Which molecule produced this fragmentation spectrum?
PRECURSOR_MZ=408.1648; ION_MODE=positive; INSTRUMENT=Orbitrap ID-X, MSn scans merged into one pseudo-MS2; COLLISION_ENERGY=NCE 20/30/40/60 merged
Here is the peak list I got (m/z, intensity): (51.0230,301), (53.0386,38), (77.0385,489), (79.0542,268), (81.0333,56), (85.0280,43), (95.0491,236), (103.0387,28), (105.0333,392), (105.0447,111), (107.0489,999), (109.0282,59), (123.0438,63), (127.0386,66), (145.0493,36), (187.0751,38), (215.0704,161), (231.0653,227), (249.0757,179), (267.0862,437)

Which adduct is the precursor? [M+NH4]+
Predicted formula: C20H22O8
Which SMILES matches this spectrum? OC1C(O)C(COC(=O)c2ccccc2)OC(Oc2ccccc2CO)C1O
What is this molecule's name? Populin
